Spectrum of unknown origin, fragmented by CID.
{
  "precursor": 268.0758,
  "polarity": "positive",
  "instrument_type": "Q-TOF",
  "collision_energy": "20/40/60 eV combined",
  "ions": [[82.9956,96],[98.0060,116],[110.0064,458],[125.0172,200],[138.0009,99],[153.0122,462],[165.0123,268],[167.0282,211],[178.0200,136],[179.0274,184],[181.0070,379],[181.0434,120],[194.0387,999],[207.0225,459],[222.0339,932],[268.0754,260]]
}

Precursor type [M+H]+; M(neutral) = 268.0758 - 1.0073 = 267.0685 Da.
Searched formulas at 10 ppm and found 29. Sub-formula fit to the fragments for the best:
C11H13N3O3S +2.9 ppm, 100%
C10H15ClFNO4 +4.3 ppm, 85%
C8H11F2N3O5 +6.9 ppm, 89%
Note: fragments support C11H13N3O3S best. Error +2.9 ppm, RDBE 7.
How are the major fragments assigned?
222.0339 C9H8N3O2S+, loss of ethanol (C2H6O)
207.0225 C9H7N2O2S+, loss of C2H7NO
194.0387 C8H8N3OS+, loss of C3H6O2
181.0434 C8H9N2OS+, loss of C3H5NO2
179.0274 C8H7N2OS+, loss of C3H7NO2
178.0200 C8H6N2OS+, loss of C3H8NO2
167.0282 C7H7N2OS+, loss of C4H7NO2
165.0123 C7H5N2OS+, loss of C4H9NO2
Explained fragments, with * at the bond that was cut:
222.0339 *NC(=O)c1sc2ncn(C)c(=O)c2c1C
207.0225 *C(=O)c1sc2ncn(C)c(=O)c2c1C
181.0434 *c1sc2ncn(C)c(=O)c2c1C
179.0274 *c1sc2ncn(C)c(=O)c2c1C
The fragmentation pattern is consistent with CCONC(=O)c1sc2ncn(C)c(=O)c2c1C, formula C11H13N3O3S.
